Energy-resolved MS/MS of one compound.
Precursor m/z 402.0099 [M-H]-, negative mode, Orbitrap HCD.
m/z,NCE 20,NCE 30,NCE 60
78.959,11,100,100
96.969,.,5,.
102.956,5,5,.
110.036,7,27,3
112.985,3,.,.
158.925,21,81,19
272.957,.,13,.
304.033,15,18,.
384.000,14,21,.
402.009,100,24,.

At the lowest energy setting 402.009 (C9H14N3O11P2-) is the base peak; at the highest, 78.959 (O3P-) is.
fragments: 384.000 C9H12N3O10P2-, 304.033 C9H11N3O7P-, 272.957 C5H7O9P2-, 158.925 HO6P2-, 110.036 C4H4N3O-, 78.959 O3P-
formula: C9H15N3O11P2
class: Pyrimidine ribonucleotides
np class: Carbohydrates > Nucleosides > Pyrimidine nucleos(t)ides
smiles: Nc1ccn(C2OC(COP(=O)(O)OP(=O)(O)O)C(O)C2O)c(=O)n1
name: Cytidine 5'-diphosphate
main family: Hominidae
